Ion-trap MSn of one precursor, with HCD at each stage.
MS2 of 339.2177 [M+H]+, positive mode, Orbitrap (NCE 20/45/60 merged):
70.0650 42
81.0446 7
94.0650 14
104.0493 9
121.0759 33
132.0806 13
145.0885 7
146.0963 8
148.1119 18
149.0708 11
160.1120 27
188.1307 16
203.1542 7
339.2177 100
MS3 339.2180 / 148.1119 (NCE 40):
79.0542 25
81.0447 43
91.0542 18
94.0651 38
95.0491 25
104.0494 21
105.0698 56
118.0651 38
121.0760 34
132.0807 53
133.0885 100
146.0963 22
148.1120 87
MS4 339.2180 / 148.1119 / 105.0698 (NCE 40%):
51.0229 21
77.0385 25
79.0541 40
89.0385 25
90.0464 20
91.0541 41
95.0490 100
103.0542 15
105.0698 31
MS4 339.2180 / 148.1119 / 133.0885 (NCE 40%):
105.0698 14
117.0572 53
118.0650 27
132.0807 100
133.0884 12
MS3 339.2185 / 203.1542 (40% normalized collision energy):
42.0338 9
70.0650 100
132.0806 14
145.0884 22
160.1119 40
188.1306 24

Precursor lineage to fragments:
C20H27N4O+, minus C10H13N3O gives C10H14N+, minus C2H5N gives C8H9+
C20H27N4O+, minus C10H13N3O gives C10H14N+, minus CH3 gives C9H11N+
C20H27N4O+, minus C7H8N2O gives C13H19N2+
formula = C20H26N4O
smiles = Cc1cccc(N2CCN(C(=O)C3CCc4cncn4C3)CC2)c1C
name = 1-(2,3-dimethylphenyl)-4-{5H,6H,7H,8H-imidazo[1,5-a]pyridine-6-carbonyl}piperazine
